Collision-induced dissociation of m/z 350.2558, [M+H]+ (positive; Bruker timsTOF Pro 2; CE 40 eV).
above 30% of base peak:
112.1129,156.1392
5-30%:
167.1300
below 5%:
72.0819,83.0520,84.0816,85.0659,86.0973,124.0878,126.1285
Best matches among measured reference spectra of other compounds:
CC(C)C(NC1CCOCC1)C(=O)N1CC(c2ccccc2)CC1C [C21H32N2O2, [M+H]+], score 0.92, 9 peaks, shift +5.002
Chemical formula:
C18H31N5O2
Substructures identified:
amide, secondary amine, piperazine, pyrazole
Can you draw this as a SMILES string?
C1CN(C(=O)C(NC2CCOCC2)C(C)C)CCN1c1cnn(C)c1
Proper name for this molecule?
3-methyl-1-[4-(1-methyl-1H-pyrazol-4-yl)piperazin-1-yl]-2-[(oxan-4-yl)amino]butan-1-one
